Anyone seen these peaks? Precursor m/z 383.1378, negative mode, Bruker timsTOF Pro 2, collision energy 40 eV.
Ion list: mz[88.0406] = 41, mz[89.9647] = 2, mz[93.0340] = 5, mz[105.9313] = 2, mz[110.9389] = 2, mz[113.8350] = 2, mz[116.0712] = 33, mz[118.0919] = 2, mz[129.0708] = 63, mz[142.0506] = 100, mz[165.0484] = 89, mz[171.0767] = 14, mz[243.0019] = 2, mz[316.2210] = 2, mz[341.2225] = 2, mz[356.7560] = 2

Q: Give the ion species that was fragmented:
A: [M+HCOO]-
Q: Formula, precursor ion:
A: C18H24ClN2O5-
Q: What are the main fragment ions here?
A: 165.0484 C10H10Cl-, 142.0506 C6H8NO3-, 129.0708 C10H9-, 116.0712 C5H10NO2-, 88.0406 C3H6NO2-
Q: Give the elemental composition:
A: C17H23ClN2O3
Q: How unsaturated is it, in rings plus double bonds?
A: 7
Q: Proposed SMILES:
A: O=C(NCC1(O)CCOC1)NCC1(c2ccccc2Cl)CCC1
